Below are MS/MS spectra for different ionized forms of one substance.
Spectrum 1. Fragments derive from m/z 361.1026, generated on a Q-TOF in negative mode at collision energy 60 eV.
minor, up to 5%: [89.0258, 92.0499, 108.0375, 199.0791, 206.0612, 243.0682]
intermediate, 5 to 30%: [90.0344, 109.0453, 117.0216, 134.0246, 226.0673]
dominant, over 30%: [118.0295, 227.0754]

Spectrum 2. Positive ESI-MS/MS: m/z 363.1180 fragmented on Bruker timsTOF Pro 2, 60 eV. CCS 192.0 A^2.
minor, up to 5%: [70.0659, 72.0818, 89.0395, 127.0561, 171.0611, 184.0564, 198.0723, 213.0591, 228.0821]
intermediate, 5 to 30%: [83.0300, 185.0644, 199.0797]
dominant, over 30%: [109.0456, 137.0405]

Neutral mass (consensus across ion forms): 362.1099 from 361.1026 as [M-H]-; 362.1107 from 363.1180 as [M+H]+
Q: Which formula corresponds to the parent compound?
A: C18H19FN2O3S
Q: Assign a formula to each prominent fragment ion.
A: from the [M+H]+ precursor, 198.0723 C13H9FN+, 137.0405 C8H6FO+, 109.0456 C7H6F+
Q: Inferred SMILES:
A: Cc1cc(C(=O)Nc2ccc(S(=O)(=O)N3CCCC3)cc2)ccc1F
Q: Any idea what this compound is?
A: 4-fluoro-3-methyl-N-[4-(pyrrolidine-1-sulfonyl)phenyl]benzamide
